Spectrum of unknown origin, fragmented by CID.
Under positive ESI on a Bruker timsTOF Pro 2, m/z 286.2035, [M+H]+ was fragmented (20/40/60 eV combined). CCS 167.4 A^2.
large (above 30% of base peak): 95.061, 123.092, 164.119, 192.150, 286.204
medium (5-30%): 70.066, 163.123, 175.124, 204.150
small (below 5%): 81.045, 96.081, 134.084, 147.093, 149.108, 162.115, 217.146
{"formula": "C16H23N5", "smiles": "C1CCc2nc(C3CCCN3Cc3c[nH]nc3C)[nH]c2C1"}
